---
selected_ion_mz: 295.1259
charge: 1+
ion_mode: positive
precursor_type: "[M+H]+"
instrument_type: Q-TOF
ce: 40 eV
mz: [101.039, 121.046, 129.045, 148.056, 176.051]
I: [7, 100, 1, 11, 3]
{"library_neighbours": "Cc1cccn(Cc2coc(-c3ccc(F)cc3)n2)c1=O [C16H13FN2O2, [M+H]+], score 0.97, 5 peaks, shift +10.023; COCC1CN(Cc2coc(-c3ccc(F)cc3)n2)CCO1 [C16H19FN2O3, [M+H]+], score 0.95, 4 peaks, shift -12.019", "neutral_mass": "294.1180", "formula": "C15H16F2N2O2", "smiles": "OCC1CC(F)CN1Cc1coc(-c2ccc(F)cc2)n1"}
